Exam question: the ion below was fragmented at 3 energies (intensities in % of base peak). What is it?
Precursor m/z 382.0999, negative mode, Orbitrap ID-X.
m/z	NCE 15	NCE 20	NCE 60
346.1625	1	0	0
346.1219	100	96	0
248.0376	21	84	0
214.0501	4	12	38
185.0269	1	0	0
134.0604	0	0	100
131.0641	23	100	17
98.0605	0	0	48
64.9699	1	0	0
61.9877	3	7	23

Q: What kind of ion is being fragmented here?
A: [M+Cl]-
Q: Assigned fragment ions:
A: 346.1219 C17H20N3O3S-, 248.0376 C12H10NO3S-, 214.0501 C12H8NO3-, 98.0605 C5H8NO-
Q: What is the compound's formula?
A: C17H21N3O3S
Q: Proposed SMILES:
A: CCN=C1SC(CC(=O)Nc2ccc(C(C)=O)cc2)C(=O)N1CC
